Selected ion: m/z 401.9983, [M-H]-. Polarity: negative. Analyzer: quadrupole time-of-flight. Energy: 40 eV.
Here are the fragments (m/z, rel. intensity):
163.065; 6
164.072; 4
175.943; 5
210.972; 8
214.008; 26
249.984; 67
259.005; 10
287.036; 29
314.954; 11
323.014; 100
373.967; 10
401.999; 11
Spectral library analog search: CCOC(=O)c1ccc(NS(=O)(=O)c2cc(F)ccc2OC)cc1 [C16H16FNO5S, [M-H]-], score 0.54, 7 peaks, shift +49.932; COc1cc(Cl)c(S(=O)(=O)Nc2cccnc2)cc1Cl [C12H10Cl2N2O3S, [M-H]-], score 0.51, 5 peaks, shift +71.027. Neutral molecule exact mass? 403.0048. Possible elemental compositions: C18H8F2NO6P (-0.4 ppm), C13H9ClF2N5O4P (+1.7 ppm), C16H15Cl2NO5S (+1.9 ppm), C9H7F5N7O2PS (+4.0 ppm), C15H4ClF2N7O3 (+5.8 ppm); 224 CHNOPSFCl formulas within 10 ppm. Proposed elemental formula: C16H15Cl2NO5S. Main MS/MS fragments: 373.967 C14H10Cl2NO5S-, 323.014 C15H12ClO4S-, 164.072 C9H10NO2-, 163.065 C9H9NO2-. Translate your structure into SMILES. CCOC(=O)c1ccc(NS(=O)(=O)c2ccc(Cl)c(Cl)c2OC)cc1.
